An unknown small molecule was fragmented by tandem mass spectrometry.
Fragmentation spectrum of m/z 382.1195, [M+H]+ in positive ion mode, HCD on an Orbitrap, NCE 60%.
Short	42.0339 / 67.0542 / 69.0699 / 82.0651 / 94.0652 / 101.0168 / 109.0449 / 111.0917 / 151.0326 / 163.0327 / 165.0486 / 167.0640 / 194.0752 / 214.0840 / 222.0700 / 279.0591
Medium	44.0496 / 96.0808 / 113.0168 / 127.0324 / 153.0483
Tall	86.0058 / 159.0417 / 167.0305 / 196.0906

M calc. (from [M+H]+): 382.1195 - 1.0073 = 381.1122 Da
Taking C18H18F3N3OS from the 70 candidates at 5 ppm (-0.1 ppm error, RDBE 10).
Explained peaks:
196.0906 C9H14N3S+, loss of C9H5F3O
167.0305 C9H5F2O+, loss of C9H14FN3S
159.0417 C8H6F3+, loss of C10H13N3OS
86.0058 C3H4NS+, loss of C15H15F3N2O
44.0496 C2H6N+, loss of C16H13F3N2OS
Hence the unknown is O=C(Cc1ccc(C(F)(F)F)cc1)N1CC2CN(c3nccs3)CC2C1, corresponding to C18H18F3N3OS.
